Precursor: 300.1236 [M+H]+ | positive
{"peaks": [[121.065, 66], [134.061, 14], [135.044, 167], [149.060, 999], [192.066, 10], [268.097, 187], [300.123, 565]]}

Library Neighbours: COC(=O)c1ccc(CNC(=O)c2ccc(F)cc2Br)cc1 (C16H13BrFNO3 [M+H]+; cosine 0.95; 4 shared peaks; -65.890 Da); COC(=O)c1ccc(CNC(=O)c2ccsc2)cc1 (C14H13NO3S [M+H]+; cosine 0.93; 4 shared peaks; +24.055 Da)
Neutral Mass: 299.1158
Candidate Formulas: C10H17N7O2S (-0.4 ppm), C17H17NO4 (+1.9 ppm), C8H22N5O3PS (-5.9 ppm), C12H26ClNOS2 (+6.3 ppm), C17H18ClN3 (-8.7 ppm); 33 CHNOPSFCl formulas within 10 ppm
Formula: C17H17NO4
Fragments: 268.097 C16H14NO3+; 149.060 C9H9O2+; 135.044 C8H7O2+; 121.065 C8H9O+
Groups: ester; amide; methoxy; benzene ring
Smiles: COC(=O)c1ccc(CNC(=O)c2cccc(OC)c2)cc1
Instrument: Bruker timsTOF Pro 2
Collision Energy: 20 eV
Ccs: 177.2
